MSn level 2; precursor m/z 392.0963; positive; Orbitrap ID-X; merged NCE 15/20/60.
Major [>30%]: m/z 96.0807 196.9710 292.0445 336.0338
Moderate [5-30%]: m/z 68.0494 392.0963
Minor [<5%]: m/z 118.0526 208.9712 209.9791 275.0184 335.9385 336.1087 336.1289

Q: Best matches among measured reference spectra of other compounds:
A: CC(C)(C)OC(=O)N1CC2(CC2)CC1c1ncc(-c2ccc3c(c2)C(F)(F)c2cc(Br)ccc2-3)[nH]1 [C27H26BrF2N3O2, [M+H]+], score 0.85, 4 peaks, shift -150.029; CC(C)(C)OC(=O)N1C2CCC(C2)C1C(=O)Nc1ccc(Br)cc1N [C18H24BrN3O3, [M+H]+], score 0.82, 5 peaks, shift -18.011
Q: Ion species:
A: [M+H]+
Q: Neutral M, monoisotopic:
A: 391.0895
Q: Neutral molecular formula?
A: C18H22BrN3O2
Q: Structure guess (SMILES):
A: CC(C)(C)OC(=O)N1C2CCC(C2)C1c1nc2ccc(Br)cc2[nH]1
